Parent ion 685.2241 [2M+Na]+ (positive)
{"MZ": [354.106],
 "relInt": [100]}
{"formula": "C16H17N3O5", "precursor_ion": "C32H34N6NaO10+", "fragments": "354.106 C16H17N3NaO5+", "instrument": "Bruker timsTOF Pro 2", "collision_energy": "60 eV", "ccs": "241.3"}
